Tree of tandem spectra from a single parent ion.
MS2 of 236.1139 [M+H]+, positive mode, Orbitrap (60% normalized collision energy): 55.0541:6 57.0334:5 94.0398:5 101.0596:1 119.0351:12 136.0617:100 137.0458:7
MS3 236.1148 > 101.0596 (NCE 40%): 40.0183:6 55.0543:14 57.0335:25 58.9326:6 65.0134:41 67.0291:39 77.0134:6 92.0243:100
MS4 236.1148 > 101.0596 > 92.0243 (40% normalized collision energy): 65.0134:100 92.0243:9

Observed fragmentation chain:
C10H14N5O2+ -(C5H5N5)-> C5H9O2+
Q: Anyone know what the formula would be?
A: C10H13N5O2
Q: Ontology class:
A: Purine 2,3-dideoxyribonucleosides
Q: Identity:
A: 2',3'-Dideoxyadenosine
Q: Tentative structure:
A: Nc1ncnc2c1ncn2C1CCC(CO)O1
